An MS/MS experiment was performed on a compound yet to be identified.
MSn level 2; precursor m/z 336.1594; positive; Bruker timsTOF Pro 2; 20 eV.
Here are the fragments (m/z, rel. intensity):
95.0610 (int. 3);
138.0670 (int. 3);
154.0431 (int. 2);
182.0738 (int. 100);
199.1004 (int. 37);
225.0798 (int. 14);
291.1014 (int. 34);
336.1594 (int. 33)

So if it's [M+H]+, the molecule itself is 336.1594 - 1.0073 = 335.1521 Da.
Formula: C16H22ClN5O, +2.5 ppm, RDBE 8 (one of 43 candidates at 10 ppm).
Subformula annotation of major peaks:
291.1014 C14H16ClN4O+, loss of dimethylamine or ethylamine (C2H7N)
225.0798 C11H14ClN2O+, loss of C5H9N3
199.1004 C10H16ClN2+, loss of C6H7N3O
182.0738 C10H13ClN+, loss of C6H10N4O
95.0610 C5H7N2+, loss of C11H16ClN3O
Here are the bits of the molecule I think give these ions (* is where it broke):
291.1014 *CC(NC(=O)NCc1ccnn1C)c1ccc(Cl)cc1
225.0798 *C(=O)NC(CN(C)C)c1ccc(Cl)cc1
199.1004 *NC(CN(C)C)c1ccc(Cl)cc1
182.0738 *C(CN(C)C)c1ccc(Cl)cc1
Solution: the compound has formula C16H22ClN5O and SMILES Clc1ccc(C(CN(C)C)NC(=O)NCc2ccnn2C)cc1.
Chiral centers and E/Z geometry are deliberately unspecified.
